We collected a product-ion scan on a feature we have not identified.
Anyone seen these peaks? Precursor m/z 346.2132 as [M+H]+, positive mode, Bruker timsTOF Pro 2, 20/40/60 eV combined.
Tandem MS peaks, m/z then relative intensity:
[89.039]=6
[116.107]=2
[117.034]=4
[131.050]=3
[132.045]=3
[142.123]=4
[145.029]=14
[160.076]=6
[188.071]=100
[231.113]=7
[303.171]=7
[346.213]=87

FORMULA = C19H27N3O3
SMILES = C1COCC(C)(C)N1CCNC(=O)C1CN(C)C(=O)c2ccccc21
